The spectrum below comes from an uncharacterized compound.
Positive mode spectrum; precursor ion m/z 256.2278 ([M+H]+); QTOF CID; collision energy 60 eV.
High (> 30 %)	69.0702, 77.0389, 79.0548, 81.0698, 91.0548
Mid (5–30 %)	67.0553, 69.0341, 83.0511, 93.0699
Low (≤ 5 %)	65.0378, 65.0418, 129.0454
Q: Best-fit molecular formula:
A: C15H29NO2
Q: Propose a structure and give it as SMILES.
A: CC1CCCC(NCC2(CCO)CCOC2)C1C
